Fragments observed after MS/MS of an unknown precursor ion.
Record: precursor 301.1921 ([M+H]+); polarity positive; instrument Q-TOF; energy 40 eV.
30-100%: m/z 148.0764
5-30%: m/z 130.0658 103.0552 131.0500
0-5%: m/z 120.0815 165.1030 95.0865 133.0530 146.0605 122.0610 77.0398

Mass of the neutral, [M+H]+ basis: 301.1921 - 1.0073 = 300.1848 Da
Formula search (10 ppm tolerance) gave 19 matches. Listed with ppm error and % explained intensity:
C18H24N2O2 +3.5 ppm, 99%
C8H22F2N8O2 +4.8 ppm, 65%
C11H21FN8O +8.6 ppm, 77%
The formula C18H24N2O2 best accounts for the observed fragments, at +3.5 ppm and RDBE 8.
Consistent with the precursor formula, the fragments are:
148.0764 C9H10NO+, loss of C9H15NO
131.0500 C9H7O+, loss of C9H18N2O
130.0658 C9H8N+, loss of C9H17NO2
103.0552 C8H7+, loss of C10H18N2O2
Match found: C18H24N2O2 / O=C(CC(C1CC1)C1CC1)NC1CCCc2[nH]c(=O)ccc21
